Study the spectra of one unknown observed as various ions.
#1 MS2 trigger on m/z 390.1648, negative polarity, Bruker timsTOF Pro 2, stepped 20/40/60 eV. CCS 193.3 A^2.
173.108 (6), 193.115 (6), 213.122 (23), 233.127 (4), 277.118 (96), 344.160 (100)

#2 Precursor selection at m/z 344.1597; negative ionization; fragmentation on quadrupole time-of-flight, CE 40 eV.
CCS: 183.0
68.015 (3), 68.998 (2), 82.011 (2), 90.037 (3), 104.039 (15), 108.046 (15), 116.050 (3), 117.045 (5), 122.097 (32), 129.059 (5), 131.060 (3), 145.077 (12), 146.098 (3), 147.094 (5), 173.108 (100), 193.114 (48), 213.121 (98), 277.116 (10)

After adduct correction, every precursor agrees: 345.1666 from 390.1648 as [M+HCOO]-, 345.1670 from 344.1597 as [M-H]-.
Formula	C16H22F3N3O2
Fragments	from the [M+HCOO]- precursor, 344.160 C16H21F3N3O2-, 173.108 C11H13N2-
Smiles	O=C(NCCC1CCN(CC(F)(F)F)CC1)c1conc1C1CC1
